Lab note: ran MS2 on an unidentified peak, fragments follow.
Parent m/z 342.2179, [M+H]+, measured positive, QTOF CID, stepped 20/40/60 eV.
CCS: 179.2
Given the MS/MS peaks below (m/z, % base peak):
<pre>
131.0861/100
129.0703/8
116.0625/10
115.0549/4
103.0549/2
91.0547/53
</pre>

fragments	131.0861 C10H11+, 129.0703 C10H9+, 116.0625 C9H8+, 115.0549 C9H7+, 91.0547 C7H7+
formula	C20H27N3O2
rdbe	9
smiles	O=C(NC(c1ccccc1)C1CC1)N1CCCN(C(=O)C2CC2)CC1
